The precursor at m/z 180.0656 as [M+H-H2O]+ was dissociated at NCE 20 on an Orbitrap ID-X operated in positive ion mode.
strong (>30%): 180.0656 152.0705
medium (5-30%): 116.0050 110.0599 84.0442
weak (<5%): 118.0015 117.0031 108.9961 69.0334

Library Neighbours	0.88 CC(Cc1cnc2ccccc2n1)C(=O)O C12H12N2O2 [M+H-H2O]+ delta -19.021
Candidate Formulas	C9H11NO4 (+0.4 ppm), C7H13F2NOS (+1.5 ppm)
Formula	C9H11NO4
Precursor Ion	C9H10NO3+
Fragments	152.0705 C8H10NO2+; 110.0599 C6H8NO+; 84.0442 C4H6NO+
Neutral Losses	CO (carbon monoxide) to 152.0705
Groups	carboxylic acid; pyridine
Smiles	Cc1cc(O)cc(=O)n1C(C)C(=O)O
